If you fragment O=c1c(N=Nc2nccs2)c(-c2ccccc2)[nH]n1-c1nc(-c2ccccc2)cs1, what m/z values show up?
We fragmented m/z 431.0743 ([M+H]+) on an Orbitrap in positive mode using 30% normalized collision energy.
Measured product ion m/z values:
104.049;42,111.996;4,129.033;100,160.021;2,187.032;54,205.043;30,206.027;3,262.068;9,
290.074;4,318.070;3,319.077;8,346.075;48
